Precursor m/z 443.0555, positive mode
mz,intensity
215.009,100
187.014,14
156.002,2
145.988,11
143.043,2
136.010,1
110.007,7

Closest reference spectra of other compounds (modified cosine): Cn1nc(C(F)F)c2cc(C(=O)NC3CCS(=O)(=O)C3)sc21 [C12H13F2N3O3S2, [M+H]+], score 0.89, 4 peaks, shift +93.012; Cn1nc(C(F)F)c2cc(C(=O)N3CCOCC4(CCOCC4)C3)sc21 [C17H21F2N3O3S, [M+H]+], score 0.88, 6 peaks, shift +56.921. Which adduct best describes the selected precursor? [M+H]+. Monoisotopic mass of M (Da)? 442.0478. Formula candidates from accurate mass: C18H14ClF3N4O2S (+0.9 ppm), C15H18ClF2N2O7P (-5.9 ppm), C20H10F3N4O3P (+9.0 ppm); 382 CHNOPSFCl formulas within 10 ppm. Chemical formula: C18H14ClF3N4O2S. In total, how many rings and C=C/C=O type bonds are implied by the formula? 12. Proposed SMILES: Cn1nc(C(F)F)c2cc(C(=O)NC3CCN(c4ccc(F)c(Cl)c4)C3=O)sc21. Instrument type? Bruker timsTOF Pro 2. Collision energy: 60 eV. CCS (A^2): 206.2.
